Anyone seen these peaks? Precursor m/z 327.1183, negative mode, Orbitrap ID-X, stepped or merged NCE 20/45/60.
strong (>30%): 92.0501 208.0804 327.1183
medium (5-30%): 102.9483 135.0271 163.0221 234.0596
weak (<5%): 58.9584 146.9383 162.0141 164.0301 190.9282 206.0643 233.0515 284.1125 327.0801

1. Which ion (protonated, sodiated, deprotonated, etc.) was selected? [M-H]-
2. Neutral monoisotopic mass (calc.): 328.1245
3. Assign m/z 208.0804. C11H14NOS-
4. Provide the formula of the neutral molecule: C18H20N2O2S
5. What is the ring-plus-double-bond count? 10
6. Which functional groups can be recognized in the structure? amide; benzene ring; thiophene
7. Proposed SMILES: CN(C)C(=O)c1cc2c(s1)CCC(C(=O)Nc1ccccc1)C2
8. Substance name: N2,N2-DIMETHYL-N5-PHENYL-4,5,6,7-TETRAHYDRO-1-BENZOTHIOPHENE-2,5-DICARBOXAMIDE
